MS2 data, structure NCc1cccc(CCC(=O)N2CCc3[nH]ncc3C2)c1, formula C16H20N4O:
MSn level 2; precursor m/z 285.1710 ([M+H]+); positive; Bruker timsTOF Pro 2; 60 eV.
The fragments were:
{[77.0384, 10] C6H5+ / [79.0536, 8] C6H7+ / [81.0448, 6] C4H5N2+ / [91.0540, 26] C7H7+ / [95.0607, 50] C5H7N2+ / [103.0550, 10] C8H7+ / [105.0695, 20] C8H9+ / [107.0475, 7] / [115.0546, 31] C9H7+ / [117.0699, 16] C9H9+ / [122.0715, 100] C6H8N3+ / [145.0660, 16] C10H9O+}
Collision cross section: 163.6
